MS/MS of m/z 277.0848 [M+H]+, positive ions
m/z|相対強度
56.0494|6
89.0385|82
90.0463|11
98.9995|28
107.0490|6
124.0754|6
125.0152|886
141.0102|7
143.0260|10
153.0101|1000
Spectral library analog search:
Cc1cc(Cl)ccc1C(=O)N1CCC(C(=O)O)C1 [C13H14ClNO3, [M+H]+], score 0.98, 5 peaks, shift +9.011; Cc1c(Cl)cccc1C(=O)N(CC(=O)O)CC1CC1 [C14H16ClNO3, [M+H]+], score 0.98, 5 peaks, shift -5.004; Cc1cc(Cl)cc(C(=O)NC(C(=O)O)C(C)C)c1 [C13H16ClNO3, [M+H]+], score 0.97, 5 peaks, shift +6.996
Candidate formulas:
C9H18ClFO6 (-0.3 ppm), C13H13ClN4O (-1.0 ppm), C5H15Cl2FN8 (-2.0 ppm); 23 CHNOPSFCl formulas within 5 ppm
Formula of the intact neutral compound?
C13H13ClN4O
Main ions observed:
153.0101 C8H6ClO+, 125.0152 C7H6Cl+, 89.0385 C7H5+
Can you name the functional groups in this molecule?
amide, benzene ring, aryl chloride
Best-matching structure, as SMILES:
Cc1cccc(C(=O)N2CCn3cnnc3C2)c1Cl
MS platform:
Orbitrap ID-X
Which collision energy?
NCE 60%
